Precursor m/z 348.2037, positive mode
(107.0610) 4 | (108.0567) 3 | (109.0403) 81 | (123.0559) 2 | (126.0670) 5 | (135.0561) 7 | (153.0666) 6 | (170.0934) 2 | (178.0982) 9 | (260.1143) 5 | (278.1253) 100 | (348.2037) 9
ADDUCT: [M+H]+
FORMULA: C17H25N5O3
PRECURSOR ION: C17H26N5O3+
SMILES: [nH]1cc(OC2COCC2NC(=O)c2cc(C)nn2C(CC)CC)cn1
NAME: 3-methyl-1-(pentan-3-yl)-N-[(3S,4S)-4-(1H-pyrazol-4-yloxy)oxolan-3-yl]-1H-pyrazole-5-carboxamide
INSTRUMENT: Bruker timsTOF Pro 2
COLLISION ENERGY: stepped 20/40/60 eV
CCS: 186.4
